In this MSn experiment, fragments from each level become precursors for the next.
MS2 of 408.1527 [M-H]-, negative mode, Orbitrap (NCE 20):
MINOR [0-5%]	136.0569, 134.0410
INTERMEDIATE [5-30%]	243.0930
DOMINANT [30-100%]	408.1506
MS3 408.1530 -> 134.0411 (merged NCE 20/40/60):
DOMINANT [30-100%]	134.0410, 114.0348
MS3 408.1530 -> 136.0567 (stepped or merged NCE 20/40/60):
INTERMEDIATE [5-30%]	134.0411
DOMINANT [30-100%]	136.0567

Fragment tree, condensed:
C23H20F2N3O2- -(C15H15FN2O2)-> C8H5FN-
C23H20F2N3O2- -(C15H13FN2O2)-> C8H7FN-
{"formula": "C23H21F2N3O2", "smiles": "Cc1cc(CNC(=O)c2cncc(C(=O)NCc3ccc(F)c(C)c3)c2)ccc1F"}
